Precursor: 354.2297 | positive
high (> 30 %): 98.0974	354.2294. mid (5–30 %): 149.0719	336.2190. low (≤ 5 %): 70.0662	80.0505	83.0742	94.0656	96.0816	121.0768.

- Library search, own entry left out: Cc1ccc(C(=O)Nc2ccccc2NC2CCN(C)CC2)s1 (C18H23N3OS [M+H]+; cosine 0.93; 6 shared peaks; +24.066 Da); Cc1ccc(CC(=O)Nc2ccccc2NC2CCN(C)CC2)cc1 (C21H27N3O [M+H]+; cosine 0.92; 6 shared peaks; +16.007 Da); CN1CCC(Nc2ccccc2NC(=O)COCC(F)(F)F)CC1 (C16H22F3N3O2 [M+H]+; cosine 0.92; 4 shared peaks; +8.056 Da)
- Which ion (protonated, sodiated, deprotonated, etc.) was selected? [M+H]+
- Which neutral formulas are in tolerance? C12H29ClFN9 (+1.6 ppm), C20H27N5O (+2.4 ppm), C20H35NS2 (+3.8 ppm); 21 CHNOPSFCl formulas within 10 ppm
- State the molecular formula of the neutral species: C20H27N5O
- Tentative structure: CN1CCC(Nc2ccccc2NC(=O)C2CC2c2cnn(C)c2)CC1
- Can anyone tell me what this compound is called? (1R,2R)-2-(1-methyl-1H-pyrazol-4-yl)-N-{2-[(1-methylpiperidin-4-yl)amino]phenyl}cyclopropane-1-carboxamide
- Instrument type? Bruker timsTOF Pro 2
- Energy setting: 20/40/60 eV combined
- Collision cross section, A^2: 190.9
